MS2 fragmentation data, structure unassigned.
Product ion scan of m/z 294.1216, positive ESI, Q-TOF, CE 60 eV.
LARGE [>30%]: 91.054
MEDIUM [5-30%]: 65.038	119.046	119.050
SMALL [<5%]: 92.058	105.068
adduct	[M+Na]+
formula	C15H17N3O2
smiles	Cc1ccc(C(=O)N2CCCCC2c2ncon2)cc1
name	1-(4-methylbenzoyl)-2-(1,2,4-oxadiazol-3-yl)piperidine
